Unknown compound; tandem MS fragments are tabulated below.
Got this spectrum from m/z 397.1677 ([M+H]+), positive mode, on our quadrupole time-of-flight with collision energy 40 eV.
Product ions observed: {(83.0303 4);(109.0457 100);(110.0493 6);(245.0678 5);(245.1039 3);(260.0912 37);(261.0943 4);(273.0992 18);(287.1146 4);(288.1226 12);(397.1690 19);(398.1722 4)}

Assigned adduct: [M+H]+. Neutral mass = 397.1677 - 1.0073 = 396.1604 Da.
formula_candidates=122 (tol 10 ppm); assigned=C21H21FN4O3; error=+1.7 ppm; rdbe=13
What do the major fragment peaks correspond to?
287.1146 C14H15N4O3+, loss of C7H7F
273.0992 C13H13N4O3+, loss of C8H9F
260.0912 C12H12N4O3+, loss of C9H10F
245.0678 C11H9N4O3+, loss of C10H13F
109.0457 C7H6F+, loss of C14H16N4O3; fluorobenzyl
Explained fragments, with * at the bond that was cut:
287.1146 *n1c(=O)n2nc(CCC)nc2c2cc(OC)c(OC)cc21
245.0678 *c1nc2c3cc(OC)c(OC)cc3n(*)c(=O)n2n1
109.0457 *Cc1cccc(F)c1
Confirmed: CCCc1nc2c3cc(OC)c(OC)cc3n(Cc3cccc(F)c3)c(=O)n2n1 (C21H21FN4O3).
